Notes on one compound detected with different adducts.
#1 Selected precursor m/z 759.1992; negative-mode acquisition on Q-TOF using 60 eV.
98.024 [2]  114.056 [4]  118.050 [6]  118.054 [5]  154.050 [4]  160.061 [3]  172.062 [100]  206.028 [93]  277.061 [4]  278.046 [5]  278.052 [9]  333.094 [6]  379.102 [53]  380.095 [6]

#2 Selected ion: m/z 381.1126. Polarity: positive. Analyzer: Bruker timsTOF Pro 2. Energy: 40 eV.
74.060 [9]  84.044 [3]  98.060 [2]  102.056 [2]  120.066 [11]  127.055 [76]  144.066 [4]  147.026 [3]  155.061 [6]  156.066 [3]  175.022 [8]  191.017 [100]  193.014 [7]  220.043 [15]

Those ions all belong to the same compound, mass 380.1032 from 759.1992 as [2M-H]-; 380.1053 from 381.1126 as [M+H]+.
1. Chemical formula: C17H20N2O6S
2. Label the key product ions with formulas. from the [M+H]+ precursor, 220.043 C11H10NO2S+; 191.017 C10H7O2S+; 127.055 C10H7+; 120.066 C4H10NO3+; 74.060 C3H8NO+
3. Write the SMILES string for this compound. CC(O)(CNC(=O)CCNS(=O)(=O)c1ccc2ccccc2c1)C(=O)O
